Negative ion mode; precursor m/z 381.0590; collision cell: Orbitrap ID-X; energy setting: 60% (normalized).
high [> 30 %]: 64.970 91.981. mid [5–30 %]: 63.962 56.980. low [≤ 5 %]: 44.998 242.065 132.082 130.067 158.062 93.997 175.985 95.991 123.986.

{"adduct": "[M+HCOO]-", "formula": "C15H16N2O3S2", "smiles": "CNS(=O)(=O)c1csc(C(=O)N2CCc3cccc(C)c32)c1"}
